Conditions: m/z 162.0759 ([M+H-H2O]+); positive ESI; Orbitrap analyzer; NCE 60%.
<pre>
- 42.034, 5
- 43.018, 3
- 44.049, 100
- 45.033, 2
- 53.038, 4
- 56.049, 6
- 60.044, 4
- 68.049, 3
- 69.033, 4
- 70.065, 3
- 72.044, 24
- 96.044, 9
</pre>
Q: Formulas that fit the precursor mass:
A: C6H13NO5 (-1.0 ppm)
Q: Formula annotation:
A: C6H13NO5
Q: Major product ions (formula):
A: 96.044 C5H6NO+, 72.044 C3H6NO+, 69.033 C4H5O+, 60.044 C2H6NO+, 56.049 C3H6N+, 53.038 C4H5+, 44.049 C2H6N+, 42.034 C2H4N+
Q: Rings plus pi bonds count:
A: 1
Q: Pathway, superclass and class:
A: Carbohydrates > Aminosugars and aminoglycosides > Aminosugars
Q: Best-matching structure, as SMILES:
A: NC1C(O)OC(CO)C(O)C1O
Q: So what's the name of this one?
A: D-Galactosamine
